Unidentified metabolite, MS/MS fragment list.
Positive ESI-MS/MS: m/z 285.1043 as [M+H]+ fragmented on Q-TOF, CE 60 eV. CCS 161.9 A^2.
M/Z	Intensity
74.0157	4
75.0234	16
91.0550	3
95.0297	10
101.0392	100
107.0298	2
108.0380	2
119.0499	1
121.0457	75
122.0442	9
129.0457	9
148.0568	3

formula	C16H13FN2O2
smiles	Cc1cccn(Cc2coc(-c3ccc(F)cc3)n2)c1=O
name	1-{[2-(4-fluorophenyl)-1,3-oxazol-4-yl]methyl}-3-methyl-1,2-dihydropyridin-2-one
